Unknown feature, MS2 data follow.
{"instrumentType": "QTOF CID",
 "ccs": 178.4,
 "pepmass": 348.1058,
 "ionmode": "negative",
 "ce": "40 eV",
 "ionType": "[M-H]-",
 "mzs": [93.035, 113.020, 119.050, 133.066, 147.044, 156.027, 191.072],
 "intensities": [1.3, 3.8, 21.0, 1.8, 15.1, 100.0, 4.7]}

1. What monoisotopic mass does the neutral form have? 349.1126
2. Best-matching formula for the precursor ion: C18H16F2NO4-
3. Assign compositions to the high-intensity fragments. 156.027 C7H4F2NO-, 147.044 C9H7O2-, 119.050 C8H7O-, 113.020 C6H3F2-
4. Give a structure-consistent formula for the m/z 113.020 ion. C6H3F2-
5. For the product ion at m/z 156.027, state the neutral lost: C11H12O3
6. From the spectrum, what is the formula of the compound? C18H17F2NO4
7. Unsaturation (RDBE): 10
8. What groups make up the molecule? ester; amide; phenol; methoxy; benzene ring; aryl fluoride
9. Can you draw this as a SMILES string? c1cc(O)ccc1CC(CNC(=O)c1ccc(F)c(F)c1)C(=O)OC
